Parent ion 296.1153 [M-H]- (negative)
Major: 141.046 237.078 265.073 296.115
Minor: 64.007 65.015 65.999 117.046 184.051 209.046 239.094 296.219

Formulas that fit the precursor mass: C15H15N5O2 (0.0 ppm), C12H19ClF3N3 (+2.1 ppm), C11H21ClFN3O3 (-10.0 ppm); 26 CHNOPSFCl formulas within 10 ppm. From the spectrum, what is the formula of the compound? C15H15N5O2. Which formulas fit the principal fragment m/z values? 265.073 C14H9N4O2-, 237.078 C13H9N4O-. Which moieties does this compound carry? amide; benzene ring; pyrazole; pyrimidine. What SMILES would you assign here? CNC(=O)CCc1nc2c(cnn2-c2ccccc2)c(=O)[nH]1. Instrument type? Bruker timsTOF Pro 2. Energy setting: 20/40/60 eV combined. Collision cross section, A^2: 171.9.
